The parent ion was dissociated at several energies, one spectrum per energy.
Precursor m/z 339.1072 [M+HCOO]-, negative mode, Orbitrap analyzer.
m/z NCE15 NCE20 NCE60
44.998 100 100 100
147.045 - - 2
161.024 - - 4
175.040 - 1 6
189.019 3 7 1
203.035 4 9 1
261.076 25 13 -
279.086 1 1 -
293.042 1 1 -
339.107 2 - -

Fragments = 261.076 C14H13O5-
Formula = C15H18O6
Class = Phenylpropanoids and polyketides / Coumarins and derivatives
Np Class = Shikimates and Phenylpropanoids > Coumarins > Simple coumarins
Smiles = COc1cc2oc(=O)ccc2cc1C(O)C(O)C(C)(C)O
Name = Angelitriol
Main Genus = Angelica
